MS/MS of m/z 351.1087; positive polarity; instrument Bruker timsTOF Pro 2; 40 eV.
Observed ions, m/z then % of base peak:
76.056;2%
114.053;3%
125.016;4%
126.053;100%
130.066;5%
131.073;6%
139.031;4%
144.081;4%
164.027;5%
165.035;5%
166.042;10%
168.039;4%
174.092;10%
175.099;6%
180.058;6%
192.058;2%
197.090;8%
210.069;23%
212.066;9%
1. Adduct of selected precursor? [M+H]+
2. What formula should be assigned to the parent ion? C15H19ClF3N2O2+
3. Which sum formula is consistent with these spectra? C15H18ClF3N2O2
4. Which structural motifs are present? amide, tertiary amine, benzene ring, morpholine, trifluoromethyl, aryl chloride
5. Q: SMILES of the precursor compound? CN(CC(F)(F)F)C(=O)CN1CCOC(c2ccc(Cl)cc2)C1
